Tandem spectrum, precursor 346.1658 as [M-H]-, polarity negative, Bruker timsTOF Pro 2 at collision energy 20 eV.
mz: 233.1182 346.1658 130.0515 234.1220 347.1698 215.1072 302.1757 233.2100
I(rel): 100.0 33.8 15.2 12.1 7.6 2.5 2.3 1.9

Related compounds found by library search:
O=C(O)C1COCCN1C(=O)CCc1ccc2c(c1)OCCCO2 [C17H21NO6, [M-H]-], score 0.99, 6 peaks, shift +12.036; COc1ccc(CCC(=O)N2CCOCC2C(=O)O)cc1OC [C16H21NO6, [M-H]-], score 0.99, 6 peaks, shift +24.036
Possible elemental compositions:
C19H25NO5 (-0.6 ppm), C12H22FN7O4 (+3.9 ppm), C9H26FN7O4S (-5.8 ppm); 41 CHNOPSFCl formulas within 10 ppm
Neutral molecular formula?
C19H25NO5
Major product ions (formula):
233.1182 C14H17O3-, 130.0515 C5H8NO3-
Any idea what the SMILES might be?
O=C(O)C1COCCN1C(=O)CCc1cccc(OC2CCCC2)c1
